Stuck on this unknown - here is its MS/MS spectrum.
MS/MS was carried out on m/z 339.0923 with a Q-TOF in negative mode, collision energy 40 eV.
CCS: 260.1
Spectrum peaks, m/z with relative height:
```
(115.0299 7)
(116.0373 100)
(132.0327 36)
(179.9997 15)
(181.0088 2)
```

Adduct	[M-H]-
Neutral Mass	340.0994
Precursor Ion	C17H15N4O2S-
Fragments	179.9997 C7H4N2O2S-, 116.0373 C7H4N2-, 115.0299 C7H3N2-
Formula	C17H16N4O2S
Rdbe	12
Groups	aniline nitrogen; nitrile; sulfonamide; benzene ring; pyridine
Smiles	Cc1cccc(N(CCC#N)S(=O)(=O)c2c[nH]c3ncccc23)c1
